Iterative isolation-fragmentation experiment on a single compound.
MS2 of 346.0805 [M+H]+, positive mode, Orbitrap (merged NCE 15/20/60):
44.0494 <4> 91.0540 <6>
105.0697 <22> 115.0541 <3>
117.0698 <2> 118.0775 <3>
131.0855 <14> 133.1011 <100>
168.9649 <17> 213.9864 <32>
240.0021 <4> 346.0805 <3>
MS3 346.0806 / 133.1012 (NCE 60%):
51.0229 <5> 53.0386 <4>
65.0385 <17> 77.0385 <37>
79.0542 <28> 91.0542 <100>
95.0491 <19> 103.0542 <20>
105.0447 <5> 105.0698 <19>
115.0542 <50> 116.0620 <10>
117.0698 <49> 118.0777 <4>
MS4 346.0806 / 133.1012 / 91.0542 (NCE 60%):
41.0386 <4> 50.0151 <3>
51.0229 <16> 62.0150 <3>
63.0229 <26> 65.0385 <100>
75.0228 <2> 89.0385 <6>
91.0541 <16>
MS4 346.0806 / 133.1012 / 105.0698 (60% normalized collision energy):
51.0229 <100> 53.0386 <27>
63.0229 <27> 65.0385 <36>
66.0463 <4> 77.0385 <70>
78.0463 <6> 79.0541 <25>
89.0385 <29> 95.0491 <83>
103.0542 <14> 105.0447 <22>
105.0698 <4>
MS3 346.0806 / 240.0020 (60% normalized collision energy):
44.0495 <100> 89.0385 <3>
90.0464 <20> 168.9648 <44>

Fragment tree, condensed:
C18H21BrNO+, minus C8H8BrNO gives C10H13+, minus C3H6 gives C7H7+
C18H21BrNO+, minus C8H8BrNO gives C10H13+, minus C2H4 gives C8H9+
C18H21BrNO+, minus C8H10 gives C10H11BrNO+
formula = C18H20BrNO
smiles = Cc1ccc(C)c(C(C)NC(=O)Cc2ccc(Br)cc2)c1
